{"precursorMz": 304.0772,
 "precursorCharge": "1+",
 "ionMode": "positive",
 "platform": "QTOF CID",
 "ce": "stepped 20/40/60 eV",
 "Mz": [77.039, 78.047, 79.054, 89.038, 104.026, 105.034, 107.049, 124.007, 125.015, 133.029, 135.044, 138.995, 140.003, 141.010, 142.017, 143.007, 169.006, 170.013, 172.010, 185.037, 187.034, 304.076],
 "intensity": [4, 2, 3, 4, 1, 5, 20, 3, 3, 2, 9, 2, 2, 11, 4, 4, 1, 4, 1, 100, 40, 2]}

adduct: [M+H]+
neutral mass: 303.0696
precursor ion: C13H19ClNO3S+
fragments: 185.037 C9H10ClO2+; 141.010 C7H6ClO+; 135.044 C8H7O2+; 107.049 C7H7O+; 105.034 C7H5O+
diagnostic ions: 125.015 = chlorobenzyl, 107.049 = hydroxybenzyl, 77.039 = phenyl
formula: C13H18ClNO3S
rdbe: 5
smiles: c1(OC)c(OC)ccc(CN2CCS(=O)CC2)c1Cl
name: 4-[(2-chloro-3,4-dimethoxyphenyl)methyl]-1lambda4-thiomorpholin-1-one
